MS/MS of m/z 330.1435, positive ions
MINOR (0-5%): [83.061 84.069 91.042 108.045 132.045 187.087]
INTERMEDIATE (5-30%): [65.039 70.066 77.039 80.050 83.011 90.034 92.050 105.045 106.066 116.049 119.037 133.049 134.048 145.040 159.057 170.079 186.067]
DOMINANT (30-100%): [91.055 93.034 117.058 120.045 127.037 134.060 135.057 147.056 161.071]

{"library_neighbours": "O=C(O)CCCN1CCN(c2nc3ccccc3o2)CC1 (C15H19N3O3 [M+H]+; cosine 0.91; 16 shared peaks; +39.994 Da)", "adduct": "[M+H]+", "formula": "C15H18F3N3O2", "precursor_ion": "C15H19F3N3O2+", "groups": "tertiary amine; benzene ring; piperazine; trifluoromethyl", "smiles": "c1(N2CCN(CCOCC(F)(F)F)CC2)nc2ccccc2o1", "instrument": "Bruker timsTOF Pro 2", "collision_energy": "60 eV"}
